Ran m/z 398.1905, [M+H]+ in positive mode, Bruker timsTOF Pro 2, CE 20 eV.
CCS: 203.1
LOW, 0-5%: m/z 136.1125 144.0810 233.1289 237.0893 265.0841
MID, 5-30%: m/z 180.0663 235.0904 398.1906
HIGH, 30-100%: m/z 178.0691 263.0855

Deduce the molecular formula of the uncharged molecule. C22H27N3O2S
Which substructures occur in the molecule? amide; aniline nitrogen; thioether; benzene ring
SMILES: Cc1cc(C)c(NC(=O)CNC(=O)CN2CCCSc3ccccc32)c(C)c1
